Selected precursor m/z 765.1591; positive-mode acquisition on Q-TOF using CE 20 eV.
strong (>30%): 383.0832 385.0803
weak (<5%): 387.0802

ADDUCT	[2M+H]+
FORMULA	C17H19ClN2O4S
